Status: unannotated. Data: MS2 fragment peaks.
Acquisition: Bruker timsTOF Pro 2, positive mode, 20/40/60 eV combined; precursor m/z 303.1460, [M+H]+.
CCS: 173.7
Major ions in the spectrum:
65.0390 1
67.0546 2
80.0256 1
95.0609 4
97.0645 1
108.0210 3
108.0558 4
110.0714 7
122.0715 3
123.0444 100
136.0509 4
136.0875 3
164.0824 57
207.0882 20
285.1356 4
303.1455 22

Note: [M+H]+ assumed; M = 303.1460 - 1.0073 = 302.1387 Da.
Formula: C15H18N4O3, +2.8 ppm, RDBE 9 (one of 31 candidates at 10 ppm).
Diagnostic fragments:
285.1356 C15H17N4O2+, loss of water (H2O)
207.0882 C9H11N4O2+, loss of C6H8O
164.0824 C8H10N3O+, loss of C7H9NO2
123.0444 C7H7O2+, loss of C8H12N4O
110.0714 C5H8N3+, loss of C10H11NO3
Substructures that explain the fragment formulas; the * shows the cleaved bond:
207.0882 *C(=O)NC1CCN(c2cnn(C)c2)C1=O
164.0824 *C1CCN(c2cnn(C)c2)C1=O
123.0444 *C(=O)c1ccc(CC)o1
110.0714 *CN(*)c1cnn(C)c1
The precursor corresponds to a C15H18N4O3 species with structure CCc1ccc(C(=O)NC2CCN(c3cnn(C)c3)C2=O)o1.
